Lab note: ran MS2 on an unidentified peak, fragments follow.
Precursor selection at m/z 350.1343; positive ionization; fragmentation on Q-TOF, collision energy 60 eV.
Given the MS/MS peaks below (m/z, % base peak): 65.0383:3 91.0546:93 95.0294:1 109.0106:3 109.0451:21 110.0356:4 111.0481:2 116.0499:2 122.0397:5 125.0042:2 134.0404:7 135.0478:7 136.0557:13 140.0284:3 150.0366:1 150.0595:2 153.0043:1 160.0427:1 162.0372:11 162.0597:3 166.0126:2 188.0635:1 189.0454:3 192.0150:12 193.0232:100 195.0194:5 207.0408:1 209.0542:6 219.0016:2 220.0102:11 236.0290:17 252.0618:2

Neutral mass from [M+H]+: 350.1343 - 1.0073 = 349.1270 Da.
Taking C17H20FN3O2S from the 75 candidates at 10 ppm (+2.9 ppm error, RDBE 9).
Peak-by-peak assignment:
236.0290 C10H7FN3OS+, loss of C7H14O
220.0102 C10H5FN2OS+, loss of C7H16NO
209.0542 C10H10FN2S+, loss of C7H11NO2
193.0232 C9H6FN2S+, loss of C8H15NO2
192.0150 C9H5FN2S+, loss of C8H16NO2
109.0451 C7H6F+, loss of C10H15N3O2S; fluorobenzyl
Candidate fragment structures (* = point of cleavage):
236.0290 *NC(=O)c1cnc(S*)n1-c1ccc(F)cc1
220.0102 *Sc1ncc(C(*)=O)n1-c1ccc(F)cc1
209.0542 *c1cnc(SC)n1-c1ccc(F)cc1
193.0232 *Sc1ncc(*)n1-c1ccc(F)cc1
All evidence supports C17H20FN3O2S with the connectivity CSc1ncc(C(=O)NC2CCC(O)CC2)n1-c1ccc(F)cc1.
